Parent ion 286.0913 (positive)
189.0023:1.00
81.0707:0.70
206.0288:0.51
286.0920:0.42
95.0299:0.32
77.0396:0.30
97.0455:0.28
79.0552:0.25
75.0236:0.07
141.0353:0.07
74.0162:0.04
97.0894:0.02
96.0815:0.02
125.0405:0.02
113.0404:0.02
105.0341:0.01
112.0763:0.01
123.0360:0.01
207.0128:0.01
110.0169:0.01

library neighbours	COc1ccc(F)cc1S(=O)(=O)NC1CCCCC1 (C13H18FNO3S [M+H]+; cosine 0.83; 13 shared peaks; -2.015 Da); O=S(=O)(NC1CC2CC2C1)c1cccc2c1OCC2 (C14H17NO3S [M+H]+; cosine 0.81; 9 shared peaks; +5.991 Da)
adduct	[M+H]+
neutral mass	285.0835
candidate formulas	C13H16FNO3S (+1.9 ppm), C11H18F3NS2 (+2.6 ppm), C9H15N7S2 (+3.5 ppm), C16H15NO2S (+5.9 ppm); 28 CHNOPSFCl formulas within 10 ppm
formula	C13H16FNO3S
fragments	206.0288 C7H9FNO3S+, 189.0023 C7H6FO3S+, 97.0455 C6H6F+, 95.0299 C6H4F+, 81.0707 C6H9+
groups	methoxy, sulfonamide, benzene ring, pyrrolidine, aryl fluoride
smiles	COc1c(F)cccc1S(=O)(=O)N1C2CCC1CC2
name	7-(3-fluoro-2-methoxybenzenesulfonyl)-7-azabicyclo[2.2.1]heptane
instrument	Bruker timsTOF Pro 2
collision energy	20/40/60 eV combined
ccs	152.2
